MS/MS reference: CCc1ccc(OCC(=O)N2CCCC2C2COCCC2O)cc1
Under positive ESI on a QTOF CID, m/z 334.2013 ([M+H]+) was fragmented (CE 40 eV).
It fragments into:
INTENSE (> 30 %)	135.081; 105.071
MODERATE (5–30 %)	204.139; 195.126; 154.123; 152.108; 136.113; 124.113; 122.097; 112.076; 111.069; 108.083; 107.086; 91.055; 83.074; 79.055
